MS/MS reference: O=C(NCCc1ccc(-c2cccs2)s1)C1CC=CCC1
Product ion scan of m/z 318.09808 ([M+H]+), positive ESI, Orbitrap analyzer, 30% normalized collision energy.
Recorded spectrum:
81.06949 770 C6H9+
109.06440 49 C7H9O+
126.09096 43 C7H12NO+
193.01391 999 C10H9S2+
210.04063 150 C10H12NS2+
318.09638 34 C17H20NOS2+
